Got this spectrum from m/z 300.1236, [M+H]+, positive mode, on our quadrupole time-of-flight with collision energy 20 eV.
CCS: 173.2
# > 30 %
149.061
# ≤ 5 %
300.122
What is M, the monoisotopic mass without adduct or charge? 299.1158. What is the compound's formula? C17H17NO4. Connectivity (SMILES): O1CCOc2cccc(CNCc3ccc(C(=O)O)cc3)c21.
